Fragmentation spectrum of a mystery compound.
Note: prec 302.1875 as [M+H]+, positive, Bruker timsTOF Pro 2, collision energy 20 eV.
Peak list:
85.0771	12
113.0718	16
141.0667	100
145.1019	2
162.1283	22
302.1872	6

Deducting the [M+H]+ adduct from the precursor gives 302.1875 - 1.0073 = 301.1802 Da.
Exam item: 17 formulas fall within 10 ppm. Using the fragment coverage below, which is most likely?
C14H24FN3O3 +0.2 ppm, 99%
C17H23N3O2 +4.0 ppm, 100%
C14H27N3O2S -7.2 ppm, 99%
C10H20FN9O +9.1 ppm, 100%
Rather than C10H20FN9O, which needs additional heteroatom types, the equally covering C17H23N3O2 is selected (+4.0 ppm, RDBE 8).
Diagnostic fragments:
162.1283 C11H16N+, loss of C6H8N2O2
141.0667 C6H9N2O2+, loss of C11H15N
113.0718 C5H9N2O+, loss of C12H15NO
85.0771 C4H9N2+, loss of C13H15NO2
Structural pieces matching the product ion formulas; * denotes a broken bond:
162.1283 *N1CCCC1c1ccccc1C
141.0667 *C(=O)CN1CCNCC1=O
113.0718 *CN1CCNCC1=O
Candidate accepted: Cc1ccccc1C1CCCN1C(=O)CN1CCNCC1=O, C17H23N3O2.
